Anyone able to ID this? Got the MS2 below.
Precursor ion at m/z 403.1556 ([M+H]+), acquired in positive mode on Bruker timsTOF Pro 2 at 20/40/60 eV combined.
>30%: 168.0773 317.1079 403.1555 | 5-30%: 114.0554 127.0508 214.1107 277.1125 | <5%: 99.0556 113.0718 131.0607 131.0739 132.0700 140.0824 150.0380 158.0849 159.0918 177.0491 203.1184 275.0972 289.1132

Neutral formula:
C18H22N6O3S
What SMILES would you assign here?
Cc1ccc(-n2c(SCC(=O)N3CCNC3=O)nnc2N2CCOCC2)cc1
